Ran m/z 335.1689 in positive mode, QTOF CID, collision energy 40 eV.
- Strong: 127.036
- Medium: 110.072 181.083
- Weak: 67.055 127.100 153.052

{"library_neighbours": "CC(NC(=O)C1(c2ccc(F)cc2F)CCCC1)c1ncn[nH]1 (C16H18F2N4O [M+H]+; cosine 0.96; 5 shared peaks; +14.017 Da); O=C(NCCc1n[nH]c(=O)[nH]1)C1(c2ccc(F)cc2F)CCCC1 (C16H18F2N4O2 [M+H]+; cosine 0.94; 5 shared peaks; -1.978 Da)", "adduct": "[M+H]+", "candidate_formulas": "C15H25F2N2O2P (-1.6 ppm), C17H20F2N4O (+3.3 ppm), C11H22F4N4O3 (-3.5 ppm), C12H23FN6O2S (+8.7 ppm); 36 CHNOPSFCl formulas within 10 ppm", "formula": "C17H20F2N4O", "fragments": "181.083 C11H11F2+; 127.036 C7H5F2+", "smiles": "CCc1nc(CNC(=O)C2(c3cc(F)cc(F)c3)CCCC2)n[nH]1"}
